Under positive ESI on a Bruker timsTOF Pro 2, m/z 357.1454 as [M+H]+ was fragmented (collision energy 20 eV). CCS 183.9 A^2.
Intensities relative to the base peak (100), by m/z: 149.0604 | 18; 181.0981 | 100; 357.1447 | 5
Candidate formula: C19H20N2O5
Which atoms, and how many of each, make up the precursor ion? C19H21N2O5+
Functional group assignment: amide, methoxy, benzene ring
Compound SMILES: COc1ccc(NC(C)=O)cc1NC(=O)Cc1ccc2c(c1)OCCO2
